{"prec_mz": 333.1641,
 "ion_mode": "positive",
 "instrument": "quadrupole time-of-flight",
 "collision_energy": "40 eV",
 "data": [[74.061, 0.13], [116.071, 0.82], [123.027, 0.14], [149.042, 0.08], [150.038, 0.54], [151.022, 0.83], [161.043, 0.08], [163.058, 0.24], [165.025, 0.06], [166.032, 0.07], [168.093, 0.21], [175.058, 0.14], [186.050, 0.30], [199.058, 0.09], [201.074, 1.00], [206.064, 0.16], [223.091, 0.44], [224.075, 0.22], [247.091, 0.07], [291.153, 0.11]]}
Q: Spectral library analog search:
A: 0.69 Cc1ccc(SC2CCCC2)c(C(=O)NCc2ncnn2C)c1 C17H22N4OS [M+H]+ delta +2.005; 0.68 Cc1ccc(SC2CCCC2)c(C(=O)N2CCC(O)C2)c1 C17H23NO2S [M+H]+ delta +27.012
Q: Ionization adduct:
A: [M+H]+
Q: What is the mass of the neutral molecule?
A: 332.1558
Q: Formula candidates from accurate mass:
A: C15H25FN2O3S (-0.5 ppm), C18H24N2O2S (+2.9 ppm), C20H25ClO2 (+7.6 ppm); 51 CHNOPSFCl formulas within 10 ppm
Q: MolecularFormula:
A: C18H24N2O2S
Q: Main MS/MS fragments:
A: 201.074 C13H13S+; 151.022 C8H7OS+; 150.038 C8H8NS+
Q: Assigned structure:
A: CC(=O)N1CC(NC(=O)c2cc(C)ccc2SC2CCCC2)C1
Q: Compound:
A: N-(1-acetylazetidin-3-yl)-2-(cyclopentylsulfanyl)-5-methylbenzamide
